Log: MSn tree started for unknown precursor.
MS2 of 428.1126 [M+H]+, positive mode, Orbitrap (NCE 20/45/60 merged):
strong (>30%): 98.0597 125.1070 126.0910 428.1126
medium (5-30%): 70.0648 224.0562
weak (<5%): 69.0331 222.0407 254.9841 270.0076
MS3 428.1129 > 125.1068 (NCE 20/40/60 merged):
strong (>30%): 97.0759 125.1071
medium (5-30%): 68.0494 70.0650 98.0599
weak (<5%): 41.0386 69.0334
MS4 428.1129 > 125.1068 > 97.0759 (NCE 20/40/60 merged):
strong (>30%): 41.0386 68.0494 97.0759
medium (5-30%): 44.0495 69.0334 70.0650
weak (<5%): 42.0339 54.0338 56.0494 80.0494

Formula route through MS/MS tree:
C18H26N3O3S3+ -(C11H13NO3S3)-> C7H13N2+ -(C2H4)-> C5H9N2+
Question: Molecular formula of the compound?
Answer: C18H25N3O3S3
Question: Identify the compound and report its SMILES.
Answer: CC(C)(C)c1csc(-c2csc(S(=O)(=O)NCCCN3CCCC3=O)c2)n1
